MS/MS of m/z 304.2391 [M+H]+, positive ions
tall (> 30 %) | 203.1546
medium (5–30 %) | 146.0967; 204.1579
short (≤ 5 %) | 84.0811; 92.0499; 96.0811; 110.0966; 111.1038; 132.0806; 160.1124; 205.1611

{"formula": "C18H29N3O", "fragments": "203.1546 C13H19N2+, 146.0967 C10H12N+, 84.0811 C5H10N+", "smiles": "C(C)(C(=O)NCC(C)C)N1CCC(Cc2cccnc2)CC1", "instrument": "Bruker timsTOF Pro 2", "collision_energy": "40 eV", "ccs": "184.6"}
